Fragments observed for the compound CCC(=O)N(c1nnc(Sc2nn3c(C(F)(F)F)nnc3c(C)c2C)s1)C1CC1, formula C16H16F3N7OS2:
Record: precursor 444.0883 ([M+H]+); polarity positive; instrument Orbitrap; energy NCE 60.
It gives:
mz	41.0384	44.9792	53.0019	56.0492	57.0332	67.0412	69.0080	71.9899	73.0103	83.0599	89.9462	97.0393	100.0211	116.9571	143.9678	161.9787	169.0567	171.9994	227.0193	253.0227
Rel. Int.	0.096	0.157	0.090	0.311	0.706	0.118	0.066	0.081	0.150	0.125	0.148	0.074	1.000	0.531	0.079	0.157	0.074	0.158	0.070	0.068
annotation	C3H5+	-	C3HO+	C3H6N+	C3H5O+	C4H5N+	-	-	-	-	-	-	-	C2HN2S2+	-	-	-	C5H6N3S2+	C8H5F2N4S+	-
